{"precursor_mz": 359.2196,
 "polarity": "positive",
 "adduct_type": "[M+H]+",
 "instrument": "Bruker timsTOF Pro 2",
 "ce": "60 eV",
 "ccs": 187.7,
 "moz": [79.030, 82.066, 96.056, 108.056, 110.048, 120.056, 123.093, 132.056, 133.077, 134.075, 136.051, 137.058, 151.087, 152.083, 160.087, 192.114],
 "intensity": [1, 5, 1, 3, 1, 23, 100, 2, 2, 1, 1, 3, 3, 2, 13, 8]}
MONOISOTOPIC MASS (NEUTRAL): 358.2117. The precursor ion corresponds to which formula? C18H27N6O2+. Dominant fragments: 192.114 C10H14N3O+; 160.087 C9H10N3+; 123.093 C7H11N2+; 120.056 C6H6N3+; 82.066 C5H8N+. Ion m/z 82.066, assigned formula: C5H8N+. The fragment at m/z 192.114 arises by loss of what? C8H13N3O. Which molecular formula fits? C18H26N6O2. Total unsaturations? 9. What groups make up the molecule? amide, methoxy, aniline nitrogen, pyrrolidine, pyrazole, pyrimidine. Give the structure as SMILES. Cn1nc(C)c(CC(=O)NCC2CC(OC)CN2c2ccncn2)c1C.
